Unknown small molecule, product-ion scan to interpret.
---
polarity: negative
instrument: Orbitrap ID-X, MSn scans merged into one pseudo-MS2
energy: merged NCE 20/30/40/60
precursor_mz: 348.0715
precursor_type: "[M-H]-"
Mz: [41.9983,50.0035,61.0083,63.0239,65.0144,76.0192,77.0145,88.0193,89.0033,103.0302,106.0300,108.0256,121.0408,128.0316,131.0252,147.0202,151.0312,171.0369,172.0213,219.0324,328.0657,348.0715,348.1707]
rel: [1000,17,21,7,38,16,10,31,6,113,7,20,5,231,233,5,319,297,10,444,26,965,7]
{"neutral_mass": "349.0793", "fragments": "219.0324 C11H8ClN2O-; 151.0312 C7H4FN2O-; 131.0252 C7H3N2O-; 128.0316 C6H4F2N-; 88.0193 C6H2N-; 41.9983 CNO-", "diagnostic_ions": "41.9983 = cyanate", "formula": "C17H14ClF2N3O", "rdbe": "11", "groups": "amide; benzene ring; pyridine; indole; aryl chloride", "smiles": "O=C(NCCc1c[nH]c2ccc(Cl)cc12)C(F)(F)c1cccnc1", "name": "N-[2-(5-chloro-1H-indol-3-yl)ethyl]-2,2-difluoro-2-(pyridin-3-yl)acetamide"}
